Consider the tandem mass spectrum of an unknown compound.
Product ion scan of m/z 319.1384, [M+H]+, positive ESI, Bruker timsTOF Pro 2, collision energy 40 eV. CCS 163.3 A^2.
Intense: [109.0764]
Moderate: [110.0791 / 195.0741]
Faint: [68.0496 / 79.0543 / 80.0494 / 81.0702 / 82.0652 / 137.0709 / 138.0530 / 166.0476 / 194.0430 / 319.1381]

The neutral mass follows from [M+H]+ as 319.1384 - 1.0073 = 318.1311 Da.
Of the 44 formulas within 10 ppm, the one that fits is C13H17F3N4O2 (+2.4 ppm, RDBE 6).
The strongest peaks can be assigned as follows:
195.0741 C7H10F3N2O+, loss of C6H8N2O
166.0476 C6H7F3NO+, loss of C7H11N3O
137.0709 C7H9N2O+, loss of C6H9F3N2O
109.0764 C6H9N2+, loss of C7H9F3N2O2
82.0652 C5H8N+, loss of C8H10F3N3O2
Here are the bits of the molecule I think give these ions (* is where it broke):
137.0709 *C(=O)Cn1nc(C)cc1C
109.0764 *Cn1nc(C)cc1C
Record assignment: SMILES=c1c(C)nn(CC(=O)N2CC(C(N)=O)C(C(F)(F)F)C2)c1C; formula=C13H17F3N4O2
